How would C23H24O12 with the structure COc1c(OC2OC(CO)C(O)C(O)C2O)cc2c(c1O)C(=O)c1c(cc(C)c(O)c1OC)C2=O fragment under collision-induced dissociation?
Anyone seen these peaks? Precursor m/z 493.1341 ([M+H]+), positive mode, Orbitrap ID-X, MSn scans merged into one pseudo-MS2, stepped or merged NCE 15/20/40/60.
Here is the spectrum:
186.0674(7),214.0624(14),242.0572(18),270.0522(16),273.0394(8),
298.0471(48),316.0575(8),331.0809(100)
